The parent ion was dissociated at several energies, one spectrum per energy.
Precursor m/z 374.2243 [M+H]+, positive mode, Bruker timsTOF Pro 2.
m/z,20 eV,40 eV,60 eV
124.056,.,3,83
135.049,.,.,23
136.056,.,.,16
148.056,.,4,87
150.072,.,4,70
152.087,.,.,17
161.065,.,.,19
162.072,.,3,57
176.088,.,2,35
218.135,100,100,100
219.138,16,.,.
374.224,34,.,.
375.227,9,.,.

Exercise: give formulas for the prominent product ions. 218.135 C14H17FN+, 176.088 C11H11FN+, 162.072 C10H9FN+, 161.065 C10H8FN+, 152.087 C9H11FN+, 150.072 C9H9FN+, 148.056 C9H7FN+, 136.056 C8H7FN+
Formula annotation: C21H28FN3O2
SMILES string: CC(C(=O)N1CCCC(C(N)=O)C1)N1CC2(CCCC2)c2c(F)cccc21
